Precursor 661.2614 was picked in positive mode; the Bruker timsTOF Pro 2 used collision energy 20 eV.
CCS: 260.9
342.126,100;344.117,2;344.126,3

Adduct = [2M+Na]+
Neutral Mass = 319.1354
Formula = C16H21N3O2S
